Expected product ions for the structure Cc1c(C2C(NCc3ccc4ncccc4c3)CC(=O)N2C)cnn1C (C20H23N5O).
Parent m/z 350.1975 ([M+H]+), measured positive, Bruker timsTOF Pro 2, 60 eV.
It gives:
<peak mz="109.076" i="0.11"/> <C6H9N2+>|<peak mz="115.054" i="0.22"/>|<peak mz="116.051" i="0.10"/> <C8H6N+>|<peak mz="130.065" i="0.05"/> <C9H8N+>|<peak mz="133.076" i="0.13"/> <C8H9N2+>|<peak mz="141.058" i="0.24"/> <C10H7N+>|<peak mz="142.065" i="1.00"/> <C10H8N+>|<peak mz="150.103" i="0.07"/> <C8H12N3+>
Ion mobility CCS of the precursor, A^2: 188.7
